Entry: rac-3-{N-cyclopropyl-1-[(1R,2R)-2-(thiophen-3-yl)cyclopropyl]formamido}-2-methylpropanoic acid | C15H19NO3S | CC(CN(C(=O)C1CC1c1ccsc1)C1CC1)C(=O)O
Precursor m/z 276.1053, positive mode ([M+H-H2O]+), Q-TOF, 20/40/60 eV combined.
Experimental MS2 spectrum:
|ProductMz|relative abundance|Annotation|
|---|---|---|
|276.1051|7|C15H18NO2S+|
|151.0219|100|C8H7OS+|
|133.0109|27|C8H5S+|
|126.0918|11|C7H12NO+|
|123.0268|39|C7H7S+|
|107.0493|11|C7H7O+|
|89.0395|7||
|79.0545|16|C6H7+|
|77.0391|9|C6H5+|
|70.0657|7|C4H8N+|
